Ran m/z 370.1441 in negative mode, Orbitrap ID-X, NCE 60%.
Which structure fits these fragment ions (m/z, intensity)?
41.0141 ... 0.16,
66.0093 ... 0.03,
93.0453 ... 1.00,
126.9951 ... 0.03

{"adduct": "[M-H]-", "neutral_mass": "371.1513", "formula": "C19H22ClN5O", "class": "Benzenoids > Phenol ethers", "groups": "nitrile, guanidine, benzene ring, pyridine, aryl chloride", "smiles": "N#CNC(=NCCCCCCOc1ccc(Cl)cc1)Nc1ccncc1", "name": "1-[6-(4-chlorophenoxy)hexyl]-2-cyano-3-pyridin-4-ylguanidine"}
